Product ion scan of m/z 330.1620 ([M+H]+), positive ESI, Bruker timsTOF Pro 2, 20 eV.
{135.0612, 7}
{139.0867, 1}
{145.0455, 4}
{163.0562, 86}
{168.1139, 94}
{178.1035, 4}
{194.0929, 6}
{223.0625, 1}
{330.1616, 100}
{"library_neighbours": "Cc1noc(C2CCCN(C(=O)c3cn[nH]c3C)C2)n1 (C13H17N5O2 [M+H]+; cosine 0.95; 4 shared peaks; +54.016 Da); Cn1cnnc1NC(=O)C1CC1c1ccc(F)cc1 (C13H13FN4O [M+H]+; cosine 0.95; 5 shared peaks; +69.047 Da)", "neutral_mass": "329.1540", "formula": "C18H20FN3O2", "smiles": "Cc1noc(C2CCCN(C(=O)C3CC3c3ccccc3F)C2)n1"}
